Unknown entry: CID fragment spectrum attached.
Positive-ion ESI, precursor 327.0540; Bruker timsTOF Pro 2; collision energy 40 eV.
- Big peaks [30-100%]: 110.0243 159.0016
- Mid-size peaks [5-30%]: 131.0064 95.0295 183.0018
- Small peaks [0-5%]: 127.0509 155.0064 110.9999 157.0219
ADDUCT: [M+H]+
FORMULA: C14H12ClFN2O4
NAME: 3-(4-chloro-3-fluorophenyl)-3-[(5-methyl-1,3-oxazol-4-yl)formamido]propanoic acid
SMILES: Cc1ocnc1C(=O)NC(CC(=O)O)c1ccc(Cl)c(F)c1
